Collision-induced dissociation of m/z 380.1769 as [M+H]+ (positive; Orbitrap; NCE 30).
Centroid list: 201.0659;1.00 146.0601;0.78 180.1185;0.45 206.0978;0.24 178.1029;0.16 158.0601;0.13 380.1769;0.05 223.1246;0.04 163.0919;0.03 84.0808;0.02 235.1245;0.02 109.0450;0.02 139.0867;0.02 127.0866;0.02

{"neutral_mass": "379.1696", "precursor_ion": "C22H23FN3O2+", "fragments": "206.0978 C12H13FNO+, 201.0659 C11H9N2O2+, 180.1185 C11H15FN+, 178.1029 C11H13FN+, 146.0601 C9H8NO+", "diagnostic_ions": "109.0450 = fluorobenzyl, 84.0808 = tetrahydropyridinium (piperidine type)", "formula": "C22H22FN3O2", "rdbe": "13", "groups": "urea; benzene ring; pyridine; piperidine; aryl fluoride", "smiles": "N1(C(=O)NCc2c[nH]c(=O)c3ccccc23)CCCCC1c1ccc(F)cc1"}
